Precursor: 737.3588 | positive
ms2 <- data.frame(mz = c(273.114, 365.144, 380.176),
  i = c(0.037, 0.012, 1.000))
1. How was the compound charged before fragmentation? [2M+Na]+
2. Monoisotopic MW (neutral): 357.1853
3. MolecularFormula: C20H24FN3O2
4. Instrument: Bruker timsTOF Pro 2
5. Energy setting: 60 eV
6. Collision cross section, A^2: 271.8
